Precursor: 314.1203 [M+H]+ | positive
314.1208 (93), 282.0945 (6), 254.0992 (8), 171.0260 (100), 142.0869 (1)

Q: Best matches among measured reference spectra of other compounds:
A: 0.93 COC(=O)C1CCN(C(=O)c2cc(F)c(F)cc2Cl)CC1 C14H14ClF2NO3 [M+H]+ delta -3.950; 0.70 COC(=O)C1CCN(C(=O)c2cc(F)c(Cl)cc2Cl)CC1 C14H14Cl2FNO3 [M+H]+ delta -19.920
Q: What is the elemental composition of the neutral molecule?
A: C15H17F2NO4
Q: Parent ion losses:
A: CH4O (methanol) to 282.0945
Q: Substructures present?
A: ester; amide; methoxy; benzene ring; piperidine
Q: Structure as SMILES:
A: COC(=O)C1CCN(C(=O)c2cccc(OC(F)F)c2)CC1
Q: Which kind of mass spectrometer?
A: Bruker timsTOF Pro 2
Q: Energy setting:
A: 20 eV
Q: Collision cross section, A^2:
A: 168.6
